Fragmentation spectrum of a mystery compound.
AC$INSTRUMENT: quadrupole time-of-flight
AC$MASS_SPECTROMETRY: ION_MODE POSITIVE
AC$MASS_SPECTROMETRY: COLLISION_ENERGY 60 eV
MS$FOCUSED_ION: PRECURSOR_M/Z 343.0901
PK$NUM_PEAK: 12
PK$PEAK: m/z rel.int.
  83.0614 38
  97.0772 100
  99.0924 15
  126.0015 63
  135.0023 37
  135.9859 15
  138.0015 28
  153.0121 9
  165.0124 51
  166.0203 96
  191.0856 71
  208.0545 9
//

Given [M+H]+, one obtains M = 343.0901 - 1.0073 = 342.0828 Da.
Taking C13H18N4O3S2 from the 105 candidates at 10 ppm (+2.3 ppm error, RDBE 7).
My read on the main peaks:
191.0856 C7H15N2O2S+, loss of C6H4N2OS
166.0203 C7H6N2OS+, loss of C6H13N2O2S
165.0124 C7H5N2OS+, loss of C6H14N2O2S
135.0023 C6H3N2S+, loss of C7H16N2O3S
99.0924 C5H11N2+, loss of C8H8N2O3S2
97.0772 C5H9N2+, loss of C8H10N2O3S2
83.0614 C4H7N2+, loss of C9H12N2O3S2
Verdict: CCS(=O)(=O)N1CCN(Cc2nc3ccsc3c(=O)[nH]2)CC1 (formula C13H18N4O3S2).
